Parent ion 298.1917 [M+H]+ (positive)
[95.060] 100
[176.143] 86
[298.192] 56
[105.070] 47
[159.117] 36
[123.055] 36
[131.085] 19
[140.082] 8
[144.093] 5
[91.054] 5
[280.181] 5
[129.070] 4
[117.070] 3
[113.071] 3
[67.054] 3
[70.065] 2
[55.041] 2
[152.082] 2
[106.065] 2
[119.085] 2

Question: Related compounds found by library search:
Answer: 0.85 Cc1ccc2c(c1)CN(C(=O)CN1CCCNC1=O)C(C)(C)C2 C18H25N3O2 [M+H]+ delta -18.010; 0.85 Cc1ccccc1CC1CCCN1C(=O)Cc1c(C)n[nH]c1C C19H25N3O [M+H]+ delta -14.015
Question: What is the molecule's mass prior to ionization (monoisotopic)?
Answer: 297.1841
Question: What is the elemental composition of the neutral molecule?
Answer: C18H23N3O
Question: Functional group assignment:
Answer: amide; benzene ring; piperidine; pyrazole
Question: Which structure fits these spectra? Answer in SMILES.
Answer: Cc1ccc(C2CCCCN2C(=O)Cc2ccn(C)n2)cc1
Question: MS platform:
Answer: Orbitrap ID-X
Question: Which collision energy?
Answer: stepped or merged NCE 20/30/60
